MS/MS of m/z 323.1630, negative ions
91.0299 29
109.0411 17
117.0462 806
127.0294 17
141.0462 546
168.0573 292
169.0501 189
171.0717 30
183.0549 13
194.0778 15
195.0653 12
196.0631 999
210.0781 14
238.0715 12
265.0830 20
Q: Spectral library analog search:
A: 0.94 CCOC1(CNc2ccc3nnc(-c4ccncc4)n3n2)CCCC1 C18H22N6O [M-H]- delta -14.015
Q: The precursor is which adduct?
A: [M-H]-
Q: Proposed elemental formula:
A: C17H20N6O
Q: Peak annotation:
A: 196.0631 C10H6N5-
Q: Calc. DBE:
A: 11
Q: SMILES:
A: C1CC(CNc2ccc3nnc(-c4ccncc4)n3n2)(OCC)C1
Q: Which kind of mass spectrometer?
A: Bruker timsTOF Pro 2
Q: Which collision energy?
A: 60 eV
Q: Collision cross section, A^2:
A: 179.7
